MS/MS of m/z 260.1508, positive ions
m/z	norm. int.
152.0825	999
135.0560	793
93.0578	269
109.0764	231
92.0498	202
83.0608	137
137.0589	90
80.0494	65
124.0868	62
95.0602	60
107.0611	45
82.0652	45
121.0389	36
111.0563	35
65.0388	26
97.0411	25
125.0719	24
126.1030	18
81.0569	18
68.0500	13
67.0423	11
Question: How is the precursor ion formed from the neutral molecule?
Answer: [M+H]+
Question: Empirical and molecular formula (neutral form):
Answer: C13H17N5O
Question: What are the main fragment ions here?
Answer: 152.0825 C7H10N3O+, 135.0560 C7H7N2O+, 109.0764 C6H9N2+, 93.0578 C6H7N+, 92.0498 C6H6N+
Question: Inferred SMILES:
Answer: Cc1nn(C)c(C)c1NC(=O)NCc1cccnc1
Question: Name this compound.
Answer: 1-[(pyridin-3-yl)methyl]-3-(1,3,5-trimethyl-1H-pyrazol-4-yl)urea
Question: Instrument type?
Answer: Bruker timsTOF Pro 2
Question: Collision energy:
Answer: 40 eV
Question: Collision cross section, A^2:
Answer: 167.6
